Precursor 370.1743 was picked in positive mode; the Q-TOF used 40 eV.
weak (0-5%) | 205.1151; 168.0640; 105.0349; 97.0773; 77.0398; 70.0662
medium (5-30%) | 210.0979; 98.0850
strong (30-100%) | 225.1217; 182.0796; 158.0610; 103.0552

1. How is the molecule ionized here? [M+H]+
2. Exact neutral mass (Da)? 369.1664
3. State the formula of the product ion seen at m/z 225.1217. C9H16F3N2O+
4. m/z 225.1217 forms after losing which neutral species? C9H7NO
5. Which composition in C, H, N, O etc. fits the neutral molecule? C18H22F3N3O2
6. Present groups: alcohol; tertiary amine; benzene ring; piperazine; trifluoromethyl
7. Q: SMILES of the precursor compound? OC(CN1CCN(Cc2nc(-c3ccccc3)co2)CC1)CC(F)(F)F
